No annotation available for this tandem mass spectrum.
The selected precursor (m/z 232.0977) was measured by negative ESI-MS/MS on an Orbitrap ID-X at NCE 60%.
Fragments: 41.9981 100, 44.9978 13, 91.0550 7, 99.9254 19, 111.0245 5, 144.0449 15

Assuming [M-H]-, what neutral mass results? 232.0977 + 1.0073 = 233.1050 Da.
5 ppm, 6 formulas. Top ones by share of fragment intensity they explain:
C13H15NO3 -0.9 ppm, 88%
C8H16ClN5O +2.7 ppm, 67%
C7H16N5O2P +3.5 ppm, 88%
Tie-break: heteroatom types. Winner C13H15NO3 (-0.9 ppm, RDBE 7); runner-up C7H16N5O2P needs more element kinds.
Candidate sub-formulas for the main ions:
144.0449 C9H6NO-, loss of C4H8O2
91.0550 C7H7-, loss of C6H7NO3
44.9978 CHO2-, loss of C12H13NO
41.9981 CNO-, loss of C12H14O2; cyanate
Fragment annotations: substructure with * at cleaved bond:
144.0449 *C(*)N1Cc2ccccc2C1=O
91.0550 *Cc1ccccc1*
So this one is (2R)-3-methyl-2-(1-oxo-2,3-dihydro-1H-isoindol-2-yl)butanoic acid, C13H15NO3, with SMILES CC(C)C(C(=O)O)N1Cc2ccccc2C1=O.
Can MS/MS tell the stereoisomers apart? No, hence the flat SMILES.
